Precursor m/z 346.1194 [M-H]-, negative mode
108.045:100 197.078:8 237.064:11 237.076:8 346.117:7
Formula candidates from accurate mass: C20H17N3O3 (-0.9 ppm), C20H20ClF2N (+4.2 ppm), C13H28ClFNO2PS (+4.6 ppm), C18H16F3N3O (+6.1 ppm), C15H23F2N3S2 (-10.0 ppm); 76 CHNOPSFCl formulas within 10 ppm. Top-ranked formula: C20H17N3O3. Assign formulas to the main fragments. 237.064 C14H9N2O2-, 108.045 C6H6NO-. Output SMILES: Cn1ccc(C(=O)Nc2cccc(-c3ccc4c(c3)CCO4)n2)cc1=O. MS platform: Bruker timsTOF Pro 2. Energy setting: 40 eV. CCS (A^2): 194.4.
